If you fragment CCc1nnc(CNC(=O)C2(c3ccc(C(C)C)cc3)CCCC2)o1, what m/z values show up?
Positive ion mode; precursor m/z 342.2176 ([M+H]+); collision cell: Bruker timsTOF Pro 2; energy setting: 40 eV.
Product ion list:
n  Product m/z  Intensity %
1  91.0549  18
2  99.0560  8
3  105.0707  9
4  117.0708  3
5  128.0828  3
6  133.1021  100
7  145.1020  53
8  187.1493  92
